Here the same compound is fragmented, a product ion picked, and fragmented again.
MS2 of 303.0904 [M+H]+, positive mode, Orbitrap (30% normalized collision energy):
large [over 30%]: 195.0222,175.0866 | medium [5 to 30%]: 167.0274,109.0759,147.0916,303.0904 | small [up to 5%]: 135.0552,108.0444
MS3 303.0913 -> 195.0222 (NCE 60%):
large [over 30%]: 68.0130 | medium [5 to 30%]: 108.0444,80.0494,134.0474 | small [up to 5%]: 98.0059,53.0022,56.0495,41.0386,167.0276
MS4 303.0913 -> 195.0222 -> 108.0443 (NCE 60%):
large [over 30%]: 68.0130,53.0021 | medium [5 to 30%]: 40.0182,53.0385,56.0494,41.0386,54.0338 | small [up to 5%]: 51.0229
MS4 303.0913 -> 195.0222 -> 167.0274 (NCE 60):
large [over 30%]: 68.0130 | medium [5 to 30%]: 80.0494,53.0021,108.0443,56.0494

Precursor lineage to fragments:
C14H15N4O2S+ -(C6H8N2)-> C8H7N2O2S+ -(CO)-> C7H7N2OS+
formula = C14H14N4O2S
smiles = Cc1ccnc(NC(=O)CC2CSc3nccc(=O)n32)c1
